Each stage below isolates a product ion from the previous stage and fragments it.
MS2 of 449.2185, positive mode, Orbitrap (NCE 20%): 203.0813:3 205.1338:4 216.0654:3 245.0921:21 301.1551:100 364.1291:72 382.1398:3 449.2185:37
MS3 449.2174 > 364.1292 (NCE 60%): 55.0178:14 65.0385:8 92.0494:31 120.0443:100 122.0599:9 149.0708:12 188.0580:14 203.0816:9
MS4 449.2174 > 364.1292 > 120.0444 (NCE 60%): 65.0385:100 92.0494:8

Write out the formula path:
C25H29N4O4+ -(C5H11N)-> C20H18N3O4+ -(C13H12N2O3)-> C7H6NO+
1. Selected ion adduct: [M+H]+
2. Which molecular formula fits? C25H28N4O4
3. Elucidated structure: COc1ccccc1-c1noc(CCCC(=O)Nc2ccc(C(=O)N3CCCCC3)cc2)n1
4. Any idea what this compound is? 4-[3-(2-methoxyphenyl)-1,2,4-oxadiazol-5-yl]-N-[4-(piperidin-1-ylcarbonyl)phenyl]butanamide
